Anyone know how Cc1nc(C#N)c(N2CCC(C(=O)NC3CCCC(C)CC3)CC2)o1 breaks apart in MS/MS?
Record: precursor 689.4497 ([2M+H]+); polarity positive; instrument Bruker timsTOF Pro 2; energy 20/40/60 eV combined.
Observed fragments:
190.098 15, 218.093 32, 235.119 13, 345.229 100
